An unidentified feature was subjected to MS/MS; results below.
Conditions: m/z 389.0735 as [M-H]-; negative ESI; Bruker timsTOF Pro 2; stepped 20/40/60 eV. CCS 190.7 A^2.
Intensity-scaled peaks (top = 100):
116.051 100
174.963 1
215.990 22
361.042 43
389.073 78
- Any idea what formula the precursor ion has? C19H18ClN2O3S-
- Dominant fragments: 361.042 C17H14ClN2O3S-, 215.990 C8H7ClNO2S-, 116.051 C8H6N-
- How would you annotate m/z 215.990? C8H7ClNO2S-
- Neutral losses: C2H4 (ethylene) to 361.042
- Assigned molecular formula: C19H19ClN2O3S
- Connectivity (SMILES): N1(C(=O)C(C)NS(=O)(=O)c2ccc(Cl)cc2)C2CCC1c1ccccc12
